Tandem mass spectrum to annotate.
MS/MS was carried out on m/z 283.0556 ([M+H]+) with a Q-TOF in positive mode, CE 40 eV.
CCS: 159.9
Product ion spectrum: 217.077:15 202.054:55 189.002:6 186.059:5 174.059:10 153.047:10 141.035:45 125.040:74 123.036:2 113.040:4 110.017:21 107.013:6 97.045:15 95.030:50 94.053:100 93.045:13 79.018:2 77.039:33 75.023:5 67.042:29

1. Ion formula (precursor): C12H12FN2O3S+
2. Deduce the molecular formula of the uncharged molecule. C12H11FN2O3S
3. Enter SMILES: COc1cc(S(=O)(=O)Nc2ccccn2)ccc1F
